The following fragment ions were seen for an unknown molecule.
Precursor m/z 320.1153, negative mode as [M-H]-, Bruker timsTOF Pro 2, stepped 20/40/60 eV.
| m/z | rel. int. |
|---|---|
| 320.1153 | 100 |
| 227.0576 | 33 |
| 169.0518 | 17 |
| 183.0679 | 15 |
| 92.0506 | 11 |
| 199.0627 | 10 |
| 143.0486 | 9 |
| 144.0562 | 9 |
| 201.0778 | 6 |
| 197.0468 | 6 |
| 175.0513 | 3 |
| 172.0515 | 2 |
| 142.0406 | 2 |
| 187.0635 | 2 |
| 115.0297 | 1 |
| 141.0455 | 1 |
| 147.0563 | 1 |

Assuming [M-H]-, subtracting the adduct gives 320.1153 + 1.0073 = 321.1226 Da for the neutral.
Formula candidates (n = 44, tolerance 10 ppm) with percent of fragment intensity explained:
C17H15N5O2 0.0 ppm, 100%
C12H16ClN9 +2.7 ppm, 100%
C14H16FN5O3 -3.6 ppm, 100%
C15H20N3O3P -5.1 ppm, 100%
C16H20ClN3O2 -5.7 ppm, 100%
C12H16ClN9 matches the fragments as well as C17H15N5O2; still, the formula is C17H15N5O2 (0.0 ppm, RDBE 13).
Reading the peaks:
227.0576 C11H7N4O2-, loss of C6H7N
201.0778 C10H9N4O-, loss of C7H5NO
199.0627 C10H7N4O-, loss of C7H7NO
183.0679 C10H7N4-, loss of C7H7NO2
169.0518 C9H5N4-, loss of C8H9NO2
144.0562 C8H6N3-, loss of C9H8N2O2
92.0506 C6H6N-, loss of C11H8N4O2
Fragments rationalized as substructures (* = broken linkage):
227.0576 *C(=O)CNC(=O)c1cccc(-c2ncn[nH]2)c1
201.0778 *CNC(=O)c1cccc(-c2ncn[nH]2)c1
199.0627 *CNC(=O)c1cccc(-c2ncn[nH]2)c1
144.0562 *c1cccc(-c2ncn[nH]2)c1
The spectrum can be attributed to N-phenyl-2-{[3-(1H-1,2,4-triazol-5-yl)phenyl]formamido}acetamide, C17H15N5O2, O=C(CNC(=O)c1cccc(-c2ncn[nH]2)c1)Nc1ccccc1.
